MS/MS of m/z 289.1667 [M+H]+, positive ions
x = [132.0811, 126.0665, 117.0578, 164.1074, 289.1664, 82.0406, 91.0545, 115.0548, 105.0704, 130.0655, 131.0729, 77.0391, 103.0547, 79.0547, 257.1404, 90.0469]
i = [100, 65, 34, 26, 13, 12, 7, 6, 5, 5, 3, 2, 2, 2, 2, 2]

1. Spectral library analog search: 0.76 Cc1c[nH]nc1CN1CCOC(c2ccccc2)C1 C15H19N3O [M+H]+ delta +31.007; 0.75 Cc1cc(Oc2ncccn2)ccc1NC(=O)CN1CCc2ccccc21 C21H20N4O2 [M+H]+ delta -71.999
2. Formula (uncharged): C15H20N4O2
3. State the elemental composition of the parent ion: C15H21N4O2+
4. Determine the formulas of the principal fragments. 164.1074 C10H14NO+; 132.0811 C9H10N+; 126.0665 C5H8N3O+; 117.0578 C8H7N+; 115.0548 C9H7+; 105.0704 C8H9+; 91.0545 C7H7+; 82.0406 C3H4N3+
5. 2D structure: COCCc1ccccc1NCc1nnc2n1CCOC2
6. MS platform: Bruker timsTOF Pro 2
7. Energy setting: stepped 20/40/60 eV
8. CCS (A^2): 164.6
